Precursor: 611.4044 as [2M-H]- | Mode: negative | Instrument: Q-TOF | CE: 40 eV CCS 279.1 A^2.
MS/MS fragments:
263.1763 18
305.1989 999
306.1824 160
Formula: C16H26N4O2
Name: 1-[3-(2-amino-6-hydroxypyrimidin-4-yl)pyrrolidin-1-yl]-2-(propan-2-yl)pentan-1-one
Smiles: CCCC(C(=O)N1CCC(c2cc(O)nc(N)n2)C1)C(C)C
